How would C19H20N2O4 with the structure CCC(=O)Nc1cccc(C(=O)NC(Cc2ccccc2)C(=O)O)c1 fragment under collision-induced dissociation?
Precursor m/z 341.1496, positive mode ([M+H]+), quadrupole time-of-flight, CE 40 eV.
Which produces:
# m/z;intensity
241.127;5
176.071;100
148.076;30
124.021;2
120.080;28
103.054;9
93.033;7
92.048;10
84.055;6
80.014;3
